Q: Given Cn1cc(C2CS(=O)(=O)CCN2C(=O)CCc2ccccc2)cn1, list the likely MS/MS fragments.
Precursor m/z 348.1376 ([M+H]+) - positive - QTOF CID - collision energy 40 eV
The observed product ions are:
strong (>30%): 91.0548 105.0705 109.0767
medium (5-30%): 83.0604 134.0281 216.0807 348.1373
weak (<5%): 79.0546 103.0548 107.0605 108.0676 171.0234
Ion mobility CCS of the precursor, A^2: 178.3
